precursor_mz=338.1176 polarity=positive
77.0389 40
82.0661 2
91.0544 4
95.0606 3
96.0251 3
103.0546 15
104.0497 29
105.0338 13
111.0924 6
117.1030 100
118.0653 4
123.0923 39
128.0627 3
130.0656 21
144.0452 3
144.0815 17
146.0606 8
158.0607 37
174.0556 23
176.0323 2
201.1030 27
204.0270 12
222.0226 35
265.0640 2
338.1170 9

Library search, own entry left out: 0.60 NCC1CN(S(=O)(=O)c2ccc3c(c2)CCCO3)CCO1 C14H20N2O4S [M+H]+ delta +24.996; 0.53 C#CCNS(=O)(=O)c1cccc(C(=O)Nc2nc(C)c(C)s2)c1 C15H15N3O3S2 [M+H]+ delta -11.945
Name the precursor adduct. [M+H]+
Monoisotopic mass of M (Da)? 337.1096
Formula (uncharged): C15H19N3O4S
Fragmentation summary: 222.0226 C10H8NO3S+, 158.0607 C10H8NO+, 130.0656 C9H8N+, 117.1030 C5H13N2O+, 77.0389 C6H5+
Characteristic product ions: 77.0389 = phenyl
Candidate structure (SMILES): CC(NS(=O)(=O)Cc1cc(-c2ccccc2)no1)C(=O)N(C)C
Instrument: Bruker timsTOF Pro 2
Energy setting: stepped 20/40/60 eV
Collision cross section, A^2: 175.3
